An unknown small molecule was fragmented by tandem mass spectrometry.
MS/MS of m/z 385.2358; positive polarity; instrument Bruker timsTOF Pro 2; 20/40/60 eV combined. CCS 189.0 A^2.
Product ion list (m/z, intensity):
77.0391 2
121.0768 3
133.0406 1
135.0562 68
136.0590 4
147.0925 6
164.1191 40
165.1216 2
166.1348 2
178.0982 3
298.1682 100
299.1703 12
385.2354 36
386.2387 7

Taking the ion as [M+H]+, the neutral mass is 385.2358 - 1.0073 = 384.2285 Da.
Accurate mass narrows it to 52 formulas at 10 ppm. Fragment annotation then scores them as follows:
C18H33N4O3P -1.3 ppm, 92%
C20H28N6O2 +3.0 ppm, 91%
C15H29ClN10 +5.2 ppm, 90%
Fragment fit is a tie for C20H28N6O2 and C18H33N4O3P. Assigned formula C20H28N6O2 (+3.0 ppm, RDBE 10).
Given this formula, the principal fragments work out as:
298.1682 C16H20N5O+, loss of morpholine (C4H9NO)
164.1191 C9H14N3+, loss of C11H15N3O2
147.0925 C9H11N2+, loss of C11H18N4O2
135.0562 C7H7N2O+, loss of C13H22N4O
Rough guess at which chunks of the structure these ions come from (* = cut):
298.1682 *Cc1cn[nH]c1C1CCCN(C(=O)c2n[nH]c3c2CCC3)C1
164.1191 *Cc1cn[nH]c1C1CCCN(*)C1
135.0562 *C(=O)c1n[nH]c2c1CCC2
The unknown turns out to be 4-{[5-(1-{1H,4H,5H,6H-cyclopenta[c]pyrazole-3-carbonyl}piperidin-3-yl)-1H-pyrazol-4-yl]methyl}morpholine; its formula is C20H28N6O2 and its SMILES is C(c1cn[nH]c1C1CCCN(C(=O)c2n[nH]c3c2CCC3)C1)N1CCOCC1.
